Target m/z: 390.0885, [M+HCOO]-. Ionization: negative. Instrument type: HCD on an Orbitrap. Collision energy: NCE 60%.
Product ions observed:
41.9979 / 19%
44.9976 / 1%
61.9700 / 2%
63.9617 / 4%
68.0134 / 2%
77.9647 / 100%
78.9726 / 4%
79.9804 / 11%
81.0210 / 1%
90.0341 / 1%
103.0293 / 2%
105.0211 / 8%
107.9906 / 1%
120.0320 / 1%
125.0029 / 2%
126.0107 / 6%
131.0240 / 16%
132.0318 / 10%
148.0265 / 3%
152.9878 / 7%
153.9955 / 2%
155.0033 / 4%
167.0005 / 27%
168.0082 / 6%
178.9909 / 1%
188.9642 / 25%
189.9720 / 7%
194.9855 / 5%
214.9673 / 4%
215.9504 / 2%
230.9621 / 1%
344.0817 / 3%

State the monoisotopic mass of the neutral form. 345.0914
Ion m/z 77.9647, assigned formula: NO2S-
List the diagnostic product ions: 41.9979 = cyanate
What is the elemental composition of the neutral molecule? C14H20ClN3O3S
Structural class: Benzenesulfonamides
Groups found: amide; sulfonamide; benzene ring; piperidine; aryl chloride
Structure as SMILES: CC1CCCC(C)N1NC(=O)c1ccc(Cl)c(S(N)(=O)=O)c1
Compound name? clopamide
